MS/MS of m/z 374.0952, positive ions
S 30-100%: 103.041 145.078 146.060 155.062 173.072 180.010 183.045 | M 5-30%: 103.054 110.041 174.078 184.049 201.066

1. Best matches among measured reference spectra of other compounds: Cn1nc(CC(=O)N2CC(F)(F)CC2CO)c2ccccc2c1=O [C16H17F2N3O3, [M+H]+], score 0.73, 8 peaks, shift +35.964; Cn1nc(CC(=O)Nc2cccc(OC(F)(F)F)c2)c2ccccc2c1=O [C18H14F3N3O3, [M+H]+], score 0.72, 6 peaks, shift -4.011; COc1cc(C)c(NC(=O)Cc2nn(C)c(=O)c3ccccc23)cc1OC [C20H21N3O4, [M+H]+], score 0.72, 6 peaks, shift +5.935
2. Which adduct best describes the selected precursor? [M+H]+
3. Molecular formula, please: C18H13F2N3O4
4. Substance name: N-(2,2-difluoro-1,3-dioxaindan-5-yl)-2-(3-methyl-4-oxo-3,4-dihydrophthalazin-1-yl)acetamide
5. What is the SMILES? c1cccc2c(CC(=O)Nc3ccc4c(c3)OC(F)(F)O4)nn(C)c(=O)c12
6. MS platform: Bruker timsTOF Pro 2
7. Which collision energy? 40 eV
8. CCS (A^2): 188.3
